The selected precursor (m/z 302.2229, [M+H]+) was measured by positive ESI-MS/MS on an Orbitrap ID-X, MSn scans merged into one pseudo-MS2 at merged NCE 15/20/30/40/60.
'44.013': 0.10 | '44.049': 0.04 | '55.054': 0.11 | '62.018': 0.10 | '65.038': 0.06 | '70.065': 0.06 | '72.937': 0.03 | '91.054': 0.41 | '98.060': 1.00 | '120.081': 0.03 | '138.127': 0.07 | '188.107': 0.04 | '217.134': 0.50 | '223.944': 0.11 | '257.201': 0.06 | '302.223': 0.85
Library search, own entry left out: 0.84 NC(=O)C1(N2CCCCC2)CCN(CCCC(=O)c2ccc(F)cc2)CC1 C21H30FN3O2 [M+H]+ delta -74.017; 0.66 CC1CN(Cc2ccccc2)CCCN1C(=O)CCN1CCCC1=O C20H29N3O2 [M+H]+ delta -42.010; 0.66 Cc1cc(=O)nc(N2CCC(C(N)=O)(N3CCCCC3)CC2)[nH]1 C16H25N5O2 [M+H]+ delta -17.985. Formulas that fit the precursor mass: C18H27N3O (+0.7 ppm), C8H25F2N9O (+2.0 ppm), C15H28FN3O2 (-3.1 ppm), C16H32NO2P (-4.8 ppm). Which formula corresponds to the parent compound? C18H27N3O. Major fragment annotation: 217.134 C13H17N2O+, 98.060 C5H8NO+, 91.054 C7H7+, 55.054 C4H7+, 44.013 CH2NO+. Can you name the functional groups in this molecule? amide, tertiary amine, benzene ring, piperidine. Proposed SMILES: NC(=O)C1(N2CCCCC2)CCN(Cc2ccccc2)CC1.
